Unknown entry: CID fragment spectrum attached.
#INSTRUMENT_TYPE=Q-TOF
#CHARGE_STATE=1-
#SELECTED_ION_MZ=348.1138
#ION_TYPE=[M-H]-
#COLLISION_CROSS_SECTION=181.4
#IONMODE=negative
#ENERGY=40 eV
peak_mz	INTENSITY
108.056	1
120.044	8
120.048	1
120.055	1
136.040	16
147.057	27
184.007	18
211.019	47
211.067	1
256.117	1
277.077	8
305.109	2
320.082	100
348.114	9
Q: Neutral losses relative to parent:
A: C2H4 (ethylene) to 320.082
Q: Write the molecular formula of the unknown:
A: C15H19N5O3S
Q: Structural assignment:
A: Cn1c(CNS(=O)(=O)c2ccc(C(N)=O)cc2)nnc1C1CCC1
